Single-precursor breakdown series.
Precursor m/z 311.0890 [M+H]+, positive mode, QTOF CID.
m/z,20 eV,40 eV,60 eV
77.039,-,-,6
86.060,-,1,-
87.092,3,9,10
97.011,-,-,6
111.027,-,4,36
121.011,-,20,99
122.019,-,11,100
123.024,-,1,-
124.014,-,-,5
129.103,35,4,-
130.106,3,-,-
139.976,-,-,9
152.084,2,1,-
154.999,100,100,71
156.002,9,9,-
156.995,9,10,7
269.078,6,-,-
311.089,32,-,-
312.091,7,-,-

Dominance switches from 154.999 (C7H7S2+) to 122.019 (C7H6S+) across the collision energy range.
1. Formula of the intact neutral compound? C14H18N2O2S2
2. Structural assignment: CC(=O)N1CCN(C(=O)C2SCCc3sccc32)CC1
